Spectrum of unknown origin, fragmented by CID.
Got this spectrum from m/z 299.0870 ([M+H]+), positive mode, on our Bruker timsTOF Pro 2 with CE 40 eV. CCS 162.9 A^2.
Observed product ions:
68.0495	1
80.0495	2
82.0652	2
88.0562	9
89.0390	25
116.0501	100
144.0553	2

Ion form [M+H]+; neutral M computed as 299.0870 - 1.0073 = 298.0797.
Formula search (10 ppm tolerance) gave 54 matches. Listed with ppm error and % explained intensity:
C13H13ClF2N4 +0.1 ppm, 100%
C11H9F3N6O +2.4 ppm, 100%
C13H15FN2O3S +3.3 ppm, 100%
C14H8F2N6 +6.3 ppm, 100%
Although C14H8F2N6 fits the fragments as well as C13H15FN2O3S does, the formula is C13H15FN2O3S (+3.3 ppm, RDBE 7).
Key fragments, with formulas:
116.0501 C5H7FNO+, loss of C8H9NO2S
89.0390 C7H5+, loss of C6H11FN2O3S
88.0562 C4H7FN+, loss of C9H9NO3S
Pretty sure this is Cc1ccc(C#N)cc1S(=O)(=O)N1CC(F)CC1CO - formula checks out as C13H15FN2O3S.
